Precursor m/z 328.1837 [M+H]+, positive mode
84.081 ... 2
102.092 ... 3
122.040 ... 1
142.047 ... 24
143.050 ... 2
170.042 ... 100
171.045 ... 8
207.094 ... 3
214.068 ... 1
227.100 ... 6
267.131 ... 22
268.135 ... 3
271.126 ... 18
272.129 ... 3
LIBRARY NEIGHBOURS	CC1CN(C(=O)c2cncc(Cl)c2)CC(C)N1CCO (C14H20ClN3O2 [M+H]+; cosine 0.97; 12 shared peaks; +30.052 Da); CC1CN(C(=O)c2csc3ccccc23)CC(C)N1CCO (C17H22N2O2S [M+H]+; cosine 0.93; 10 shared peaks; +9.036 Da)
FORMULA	C16H23F2N3O2
FRAGMENTS	271.126 C13H17F2N2O2+; 267.131 C14H17F2N2O+; 227.100 C11H13F2N2O+; 170.042 C8H6F2NO+; 142.047 C7H6F2N+; 102.092 C5H12NO+
GROUPS	amide; alcohol; tertiary amine; pyridine; piperazine
SMILES	FC(C)(F)c1ccc(C(=O)N2CC(C)N(CCO)C(C)C2)cn1
INSTRUMENT	Bruker timsTOF Pro 2
COLLISION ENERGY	40 eV
CCS	182.9
